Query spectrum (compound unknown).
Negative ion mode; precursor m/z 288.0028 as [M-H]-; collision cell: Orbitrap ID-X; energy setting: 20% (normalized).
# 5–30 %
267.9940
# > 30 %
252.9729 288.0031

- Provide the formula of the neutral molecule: C10H9ClFN3O2S
- Structure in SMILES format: Cn1ccc(NS(=O)(=O)c2cccc(Cl)c2F)n1
